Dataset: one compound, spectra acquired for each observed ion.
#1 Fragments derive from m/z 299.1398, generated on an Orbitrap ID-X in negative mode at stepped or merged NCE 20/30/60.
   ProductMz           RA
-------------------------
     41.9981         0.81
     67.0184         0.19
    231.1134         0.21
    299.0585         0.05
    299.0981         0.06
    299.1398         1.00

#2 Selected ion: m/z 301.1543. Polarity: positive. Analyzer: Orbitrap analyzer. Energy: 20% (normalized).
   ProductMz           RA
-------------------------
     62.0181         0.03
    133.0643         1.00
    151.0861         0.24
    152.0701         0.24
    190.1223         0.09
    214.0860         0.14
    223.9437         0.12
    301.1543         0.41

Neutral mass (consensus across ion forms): 300.1471 from 299.1398 as [M-H]-, 300.1470 from 301.1543 as [M+H]+
FORMULA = C17H20N2O3
FRAGMENTS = from the [M+H]+ precursor, 214.0860 C13H12NO2+; 190.1223 C12H16NO+; 152.0701 C8H10NO2+; 151.0861 C8H11N2O+; 133.0643 C9H9O+
SMILES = N(CCCNC(=O)c1ccco1)C(=O)c1ccc(C)c(C)c1
